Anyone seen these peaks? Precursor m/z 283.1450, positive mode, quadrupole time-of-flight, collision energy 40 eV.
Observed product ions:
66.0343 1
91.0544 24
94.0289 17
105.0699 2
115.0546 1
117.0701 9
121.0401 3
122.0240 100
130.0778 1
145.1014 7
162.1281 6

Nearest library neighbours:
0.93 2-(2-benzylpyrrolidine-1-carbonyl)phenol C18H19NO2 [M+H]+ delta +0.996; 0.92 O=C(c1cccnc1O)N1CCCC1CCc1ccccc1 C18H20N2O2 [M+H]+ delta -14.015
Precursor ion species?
[M+H]+
Candidate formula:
C17H18N2O2
Fragment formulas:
145.1014 C11H13+, 122.0240 C6H4NO2+, 117.0701 C9H9+, 94.0289 C5H4NO+, 91.0544 C7H7+
Can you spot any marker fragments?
91.0544 = benzyl/tropylium
Calc. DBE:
10
Connectivity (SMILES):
O=C(c1cccnc1O)N1CCCC1Cc1ccccc1
